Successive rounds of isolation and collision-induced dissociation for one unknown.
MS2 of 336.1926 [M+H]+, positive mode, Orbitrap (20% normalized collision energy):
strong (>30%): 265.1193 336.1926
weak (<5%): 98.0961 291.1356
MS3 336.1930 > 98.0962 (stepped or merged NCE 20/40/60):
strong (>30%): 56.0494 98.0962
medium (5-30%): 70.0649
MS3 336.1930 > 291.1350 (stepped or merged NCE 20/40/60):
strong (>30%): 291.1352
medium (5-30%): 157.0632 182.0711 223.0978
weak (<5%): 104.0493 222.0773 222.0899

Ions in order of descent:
C18H22N7+ -(C12H10N6)-> C6H12N+
C18H22N7+ -(C2H7N)-> C16H15N6+
Formula	C18H21N7
Smiles	CCN1CCN(c2nc(Nc3ccccc3)c3nccnc3n2)CC1
Name	2-(4-ethylpiperazin-1-yl)-N-phenylpteridin-4-amine
